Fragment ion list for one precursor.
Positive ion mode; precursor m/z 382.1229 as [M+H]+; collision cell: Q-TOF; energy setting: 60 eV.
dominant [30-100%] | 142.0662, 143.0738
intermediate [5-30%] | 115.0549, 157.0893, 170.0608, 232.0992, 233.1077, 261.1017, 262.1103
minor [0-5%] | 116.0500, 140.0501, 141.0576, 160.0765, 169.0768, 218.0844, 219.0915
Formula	C20H19N3O3S
Smiles	c1cc(S(=O)(=O)NC2CC2)ccc1NC(=O)c1cc(C)nc2ccccc12
